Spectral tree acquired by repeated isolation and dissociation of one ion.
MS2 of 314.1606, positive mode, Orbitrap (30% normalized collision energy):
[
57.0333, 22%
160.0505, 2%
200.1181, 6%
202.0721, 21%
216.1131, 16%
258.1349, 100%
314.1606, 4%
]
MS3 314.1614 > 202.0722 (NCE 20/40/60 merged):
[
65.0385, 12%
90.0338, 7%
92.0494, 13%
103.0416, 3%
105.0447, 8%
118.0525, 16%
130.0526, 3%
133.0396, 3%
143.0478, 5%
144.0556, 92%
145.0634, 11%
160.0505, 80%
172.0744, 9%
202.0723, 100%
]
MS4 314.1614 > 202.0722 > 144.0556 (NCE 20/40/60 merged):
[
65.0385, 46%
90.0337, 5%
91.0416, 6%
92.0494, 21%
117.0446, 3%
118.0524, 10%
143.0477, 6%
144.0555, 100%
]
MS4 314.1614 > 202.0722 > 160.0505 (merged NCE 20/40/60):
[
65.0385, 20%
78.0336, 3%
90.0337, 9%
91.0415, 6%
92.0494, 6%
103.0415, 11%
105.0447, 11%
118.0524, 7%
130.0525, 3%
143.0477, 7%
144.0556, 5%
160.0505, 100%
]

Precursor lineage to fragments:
C16H20N5O2+ -(C7H12O)-> C9H8N5O+ -(CH2N2O)-> C8H6N3+
C16H20N5O2+ -(C7H12O)-> C9H8N5O+ -(CH2N2)-> C8H6N3O+
1. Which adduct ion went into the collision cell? [M+H]+
2. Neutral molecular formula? C16H19N5O2
3. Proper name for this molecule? N-[4-(1-isobutyl-1H-benzimidazol-2-yl)-1,2,5-oxadiazol-3-yl]propanamide
4. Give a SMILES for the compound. CCC(=O)Nc1nonc1-c1nc2ccccc2n1CC(C)C
